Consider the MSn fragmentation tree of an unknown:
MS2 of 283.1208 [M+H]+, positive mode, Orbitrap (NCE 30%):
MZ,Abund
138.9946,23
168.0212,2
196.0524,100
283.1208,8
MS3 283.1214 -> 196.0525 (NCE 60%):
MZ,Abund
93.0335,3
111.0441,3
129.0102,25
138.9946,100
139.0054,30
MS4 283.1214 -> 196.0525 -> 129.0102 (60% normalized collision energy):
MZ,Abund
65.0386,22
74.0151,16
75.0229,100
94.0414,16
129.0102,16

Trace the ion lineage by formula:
C14H20ClN2O2+ -(C4H9NO)-> C10H11ClNO+
Question: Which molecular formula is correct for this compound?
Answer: C14H19ClN2O2
Question: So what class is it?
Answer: Benzenoids > Benzene and substituted derivatives > Benzoic acids and derivatives
Question: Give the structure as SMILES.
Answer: O=C(NCCCN1CCOCC1)c1ccc(Cl)cc1
Question: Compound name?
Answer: Eprobemide
